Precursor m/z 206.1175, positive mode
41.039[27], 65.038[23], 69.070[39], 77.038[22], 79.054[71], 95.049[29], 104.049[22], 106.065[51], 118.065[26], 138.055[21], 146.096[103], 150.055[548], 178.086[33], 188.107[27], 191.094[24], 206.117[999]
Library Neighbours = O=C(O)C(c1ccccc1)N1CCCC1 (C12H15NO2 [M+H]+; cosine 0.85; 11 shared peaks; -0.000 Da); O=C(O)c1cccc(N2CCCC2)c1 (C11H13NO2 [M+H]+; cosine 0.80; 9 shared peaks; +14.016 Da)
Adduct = [M+H]+
Candidate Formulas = C12H15NO2 (-0.3 ppm), C5H15N7S (-3.6 ppm), C7H16ClN5 (+3.9 ppm)
Formula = C12H15NO2
Fragments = 178.086 C10H12NO2+, 150.055 C8H8NO2+, 146.096 C10H12N+, 106.065 C7H8N+, 79.054 C6H7+, 69.070 C5H9+
Smiles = c1cc(N2CCCCC2)ccc1C(=O)O
Instrument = Orbitrap ID-X
Collision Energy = merged NCE 20/45/60
